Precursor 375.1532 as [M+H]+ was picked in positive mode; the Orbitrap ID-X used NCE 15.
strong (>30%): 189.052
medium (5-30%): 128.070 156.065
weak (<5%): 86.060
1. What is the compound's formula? C17H21F3N2O4
2. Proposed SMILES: CC(=O)N1CC(O)CC1C(=O)N(C)Cc1ccc(OCC(F)(F)F)cc1
